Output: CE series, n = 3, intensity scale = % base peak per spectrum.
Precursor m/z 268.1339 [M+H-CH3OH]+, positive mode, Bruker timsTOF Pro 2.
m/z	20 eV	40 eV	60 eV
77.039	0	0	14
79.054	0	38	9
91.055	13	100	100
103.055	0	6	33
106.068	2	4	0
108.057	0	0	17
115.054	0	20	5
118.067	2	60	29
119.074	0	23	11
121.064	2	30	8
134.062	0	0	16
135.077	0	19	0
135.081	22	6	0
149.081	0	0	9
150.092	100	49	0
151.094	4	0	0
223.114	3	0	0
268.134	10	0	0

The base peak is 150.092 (C9H12NO+) when the collision energy is low and 91.055 (C7H7+) when it is high.
1. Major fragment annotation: 150.092 C9H12NO+, 135.081 C9H11O+, 134.062 C8H8NO+, 121.064 C8H9O+, 119.074 C8H9N+, 118.067 C8H8N+, 115.054 C9H7+, 108.057 C7H8O+
2. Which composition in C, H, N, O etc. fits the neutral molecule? C18H21NO3
3. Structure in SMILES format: COc1ccc(CCNC(=O)C(OC)c2ccccc2)cc1
